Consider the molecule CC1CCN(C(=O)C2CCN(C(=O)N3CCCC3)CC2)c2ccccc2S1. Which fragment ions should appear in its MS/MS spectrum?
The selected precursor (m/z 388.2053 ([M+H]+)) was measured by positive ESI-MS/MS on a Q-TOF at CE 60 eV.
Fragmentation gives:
<masses>67.0550 94.0659 98.0608 109.0112 110.0606 124.0221 136.0220 138.0377 138.0552 150.0381 152.0171 162.0380 164.0170 176.0532 202.0685 220.0795</masses>
<heights>22 15 30 9 16 16 100 30 23 22 11 14 11 10 11 22</heights>
CCS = 191.1
